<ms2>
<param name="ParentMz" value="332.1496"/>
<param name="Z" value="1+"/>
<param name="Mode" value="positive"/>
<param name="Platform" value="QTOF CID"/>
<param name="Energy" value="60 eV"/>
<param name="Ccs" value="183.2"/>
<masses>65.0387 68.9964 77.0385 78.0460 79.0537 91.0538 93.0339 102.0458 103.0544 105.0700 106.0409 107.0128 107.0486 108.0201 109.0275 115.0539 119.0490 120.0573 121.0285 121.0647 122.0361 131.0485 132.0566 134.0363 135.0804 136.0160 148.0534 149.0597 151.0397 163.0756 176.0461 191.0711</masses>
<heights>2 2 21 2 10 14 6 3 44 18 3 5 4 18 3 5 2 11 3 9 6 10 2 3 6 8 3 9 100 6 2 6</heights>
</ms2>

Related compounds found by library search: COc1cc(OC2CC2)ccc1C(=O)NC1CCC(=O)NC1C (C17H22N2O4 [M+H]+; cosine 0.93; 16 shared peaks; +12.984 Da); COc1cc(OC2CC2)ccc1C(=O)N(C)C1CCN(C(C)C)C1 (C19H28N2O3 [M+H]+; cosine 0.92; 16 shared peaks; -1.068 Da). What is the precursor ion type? [M+H-NH3]+. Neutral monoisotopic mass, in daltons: 348.1685. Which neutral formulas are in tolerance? C9H26F2N8S2 (-0.3 ppm), C9H26FN6O5P (+0.7 ppm), C18H24N2O5 (+1.0 ppm), C20H26FO2P (+9.8 ppm); 55 CHNOPSFCl formulas within 10 ppm. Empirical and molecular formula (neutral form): C18H24N2O5. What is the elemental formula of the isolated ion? C18H22NO5+. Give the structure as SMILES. COCC1(C(N)=O)CCCN1C(=O)c1ccc(OC2CC2)cc1OC.
